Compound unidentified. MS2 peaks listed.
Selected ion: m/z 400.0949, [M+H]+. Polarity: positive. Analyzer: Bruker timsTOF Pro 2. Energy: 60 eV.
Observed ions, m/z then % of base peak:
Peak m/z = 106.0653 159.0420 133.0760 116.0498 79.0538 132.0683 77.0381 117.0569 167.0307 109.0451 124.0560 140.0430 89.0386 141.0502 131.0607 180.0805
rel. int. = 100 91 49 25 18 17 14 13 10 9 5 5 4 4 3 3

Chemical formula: C17H16F3N3O3S
Proposed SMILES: NS(=O)(=O)N1CCc2ccc(NC(=O)Cc3cccc(C(F)(F)F)c3)cc21
